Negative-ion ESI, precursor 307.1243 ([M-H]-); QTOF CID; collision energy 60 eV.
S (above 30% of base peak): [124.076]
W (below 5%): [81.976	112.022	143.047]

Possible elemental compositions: C15H26Cl2O2 (+1.9 ppm), C14H20N4O2S (+2.9 ppm), C19H17FN2O (-3.0 ppm), C9H20F4N4OS (+7.1 ppm); 34 CHNOPSFCl formulas within 10 ppm
Composition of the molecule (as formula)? C14H20N4O2S
Peak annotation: 124.076 C7H10NO-
Unsaturation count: 7
Top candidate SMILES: Cc1nc(CNC(=O)Nc2cc(C(C)(C)C)on2)sc1C
Putative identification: 1-(5-tert-butyl-1,2-oxazol-3-yl)-3-[(4,5-dimethyl-1,3-thiazol-2-yl)methyl]urea
